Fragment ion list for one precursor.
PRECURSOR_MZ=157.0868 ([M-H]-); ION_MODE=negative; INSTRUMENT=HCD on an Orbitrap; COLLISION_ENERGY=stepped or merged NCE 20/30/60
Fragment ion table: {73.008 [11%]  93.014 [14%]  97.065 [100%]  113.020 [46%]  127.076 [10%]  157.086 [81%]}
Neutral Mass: 158.0943
Formula: C8H14O3
Rdbe: 2
Groups: carboxylic acid
Smiles: CC(C)CC1(C(=O)O)COC1
Name: 3-(2-methylpropyl)oxetane-3-carboxylic acid
